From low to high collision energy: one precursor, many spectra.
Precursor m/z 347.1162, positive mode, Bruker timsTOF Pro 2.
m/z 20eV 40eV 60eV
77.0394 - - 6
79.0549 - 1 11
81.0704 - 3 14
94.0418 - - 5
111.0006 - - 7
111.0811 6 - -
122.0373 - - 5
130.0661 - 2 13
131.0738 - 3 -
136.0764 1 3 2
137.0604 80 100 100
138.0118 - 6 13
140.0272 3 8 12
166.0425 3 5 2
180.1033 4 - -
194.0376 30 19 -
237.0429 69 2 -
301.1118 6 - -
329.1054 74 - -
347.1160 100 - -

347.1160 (C18H20ClN2O3+) dominates at low energy and 137.0604 (C8H9O2+) at high energy.
Adduct: [M+H]+
Fragments: 329.1054 C18H18ClN2O2+, 237.0429 C11H10ClN2O2+, 194.0376 C10H9ClNO+, 140.0272 C7H7ClN+, 138.0118 C7H5ClN+, 137.0604 C8H9O2+, 130.0661 C9H8N+, 81.0704 C6H9+
Formula: C18H19ClN2O3
Smiles: CCc1oc(C(=O)NC2CCN(c3ccccc3Cl)C2=O)cc1C
